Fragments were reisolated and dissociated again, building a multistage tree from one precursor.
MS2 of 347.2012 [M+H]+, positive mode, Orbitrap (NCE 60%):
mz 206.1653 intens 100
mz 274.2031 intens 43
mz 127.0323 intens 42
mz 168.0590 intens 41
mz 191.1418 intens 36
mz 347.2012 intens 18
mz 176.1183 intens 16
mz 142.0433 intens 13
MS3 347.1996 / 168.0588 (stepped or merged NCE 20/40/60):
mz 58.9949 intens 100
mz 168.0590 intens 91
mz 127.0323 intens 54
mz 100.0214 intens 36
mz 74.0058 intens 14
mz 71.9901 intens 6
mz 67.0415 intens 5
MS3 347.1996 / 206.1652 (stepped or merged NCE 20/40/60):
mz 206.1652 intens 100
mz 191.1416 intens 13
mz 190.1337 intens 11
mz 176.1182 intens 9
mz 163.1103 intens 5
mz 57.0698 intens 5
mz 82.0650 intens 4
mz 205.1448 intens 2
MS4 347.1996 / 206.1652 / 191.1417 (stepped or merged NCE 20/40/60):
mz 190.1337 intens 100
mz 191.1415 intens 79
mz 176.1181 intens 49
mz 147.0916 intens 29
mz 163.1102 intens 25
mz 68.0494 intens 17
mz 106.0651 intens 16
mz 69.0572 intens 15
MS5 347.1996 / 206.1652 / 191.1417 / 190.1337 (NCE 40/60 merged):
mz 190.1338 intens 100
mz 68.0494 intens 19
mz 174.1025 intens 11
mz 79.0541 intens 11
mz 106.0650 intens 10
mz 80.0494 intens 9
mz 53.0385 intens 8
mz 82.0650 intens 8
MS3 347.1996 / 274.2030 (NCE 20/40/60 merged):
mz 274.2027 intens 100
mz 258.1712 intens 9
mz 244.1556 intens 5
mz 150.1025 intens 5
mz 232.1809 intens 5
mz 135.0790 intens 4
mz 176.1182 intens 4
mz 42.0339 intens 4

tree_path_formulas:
C17H27N6S+, minus C10H17N3 gives C7H10N3S+
C17H27N6S+, minus C5H7N3S gives C12H20N3+, minus CH3 gives C11H17N3+, minus H gives C11H16N3+
FORMULA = C17H26N6S
SMILES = Cc1nsc(N2CCN(c3nc(C(C)(C)C)nc(C)c3C)CC2)n1
